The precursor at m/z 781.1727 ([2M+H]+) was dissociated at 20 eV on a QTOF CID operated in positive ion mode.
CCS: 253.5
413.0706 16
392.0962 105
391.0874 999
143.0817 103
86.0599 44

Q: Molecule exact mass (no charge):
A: 390.0819
Q: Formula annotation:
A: C14H14ClF3N6O2
Q: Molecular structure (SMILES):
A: NC(=O)C1CC(O)CN1Cc1nnnn1-c1ccc(Cl)cc1C(F)(F)F
